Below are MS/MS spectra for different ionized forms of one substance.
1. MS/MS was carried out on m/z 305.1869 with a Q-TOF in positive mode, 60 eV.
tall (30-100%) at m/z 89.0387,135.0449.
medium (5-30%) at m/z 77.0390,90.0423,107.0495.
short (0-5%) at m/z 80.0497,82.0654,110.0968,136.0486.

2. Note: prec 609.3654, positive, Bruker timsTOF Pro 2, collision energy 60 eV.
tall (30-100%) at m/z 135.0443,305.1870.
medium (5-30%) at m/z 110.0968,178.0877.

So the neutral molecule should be 304.1796 from 305.1869 as [M+H]+; 304.1791 from 609.3654 as [2M+H]+.
1. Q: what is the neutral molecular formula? C17H24N2O3
2. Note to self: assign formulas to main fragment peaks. from the [M+H]+ precursor, 135.0449 C8H7O2+; 110.0968 C7H12N+; 107.0495 C7H7O+; 89.0387 C7H5+; 77.0390 C6H5+
3. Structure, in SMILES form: CCN1CCC2OCCN(C(=O)c3cccc(CO)c3)C2C1
